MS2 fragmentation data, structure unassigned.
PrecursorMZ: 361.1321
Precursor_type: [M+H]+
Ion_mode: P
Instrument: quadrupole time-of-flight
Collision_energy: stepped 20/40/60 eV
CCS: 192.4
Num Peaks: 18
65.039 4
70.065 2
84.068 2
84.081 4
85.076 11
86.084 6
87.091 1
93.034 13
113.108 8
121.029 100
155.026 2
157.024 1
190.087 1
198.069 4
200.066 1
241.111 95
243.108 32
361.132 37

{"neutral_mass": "360.1241", "precursor_ion": "C19H22ClN2O3+", "formula": "C19H21ClN2O3", "rdbe": "10", "groups": "amide, phenol, tertiary amine, benzene ring, piperazine, aryl chloride", "smiles": "c1(C(=O)N2CCN(CCOc3ccc(Cl)cc3)CC2)ccccc1O"}
